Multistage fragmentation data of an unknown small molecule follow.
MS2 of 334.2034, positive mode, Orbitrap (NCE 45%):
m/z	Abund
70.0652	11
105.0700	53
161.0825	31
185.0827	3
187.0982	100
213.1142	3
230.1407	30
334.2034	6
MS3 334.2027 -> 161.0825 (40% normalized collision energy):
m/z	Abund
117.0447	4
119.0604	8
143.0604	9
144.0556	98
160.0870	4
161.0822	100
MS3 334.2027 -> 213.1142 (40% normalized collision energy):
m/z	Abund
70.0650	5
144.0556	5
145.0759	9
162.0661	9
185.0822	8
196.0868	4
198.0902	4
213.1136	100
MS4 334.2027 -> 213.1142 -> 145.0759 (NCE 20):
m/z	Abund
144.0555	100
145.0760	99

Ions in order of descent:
C20H24N5+ -(C8H11N)-> C12H13N4+
Which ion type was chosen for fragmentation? [M+H]+. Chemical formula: C20H23N5. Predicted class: Organoheterocyclic compounds > Diazinanes > Piperazines. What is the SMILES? CC(Nc1nc(N2CCNCC2)nc2ccccc12)c1ccccc1. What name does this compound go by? N-[(1S)-1-phenylethyl]-2-piperazin-1-ylquinazolin-4-amine.
